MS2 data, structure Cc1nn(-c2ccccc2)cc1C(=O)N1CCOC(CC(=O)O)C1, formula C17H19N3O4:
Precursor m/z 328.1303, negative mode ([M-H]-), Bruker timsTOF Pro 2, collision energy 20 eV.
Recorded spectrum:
strong (>30%): 328.130 201.067
medium (5-30%): 157.077 244.109
weak (<5%): 284.141
Collision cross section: 179.2
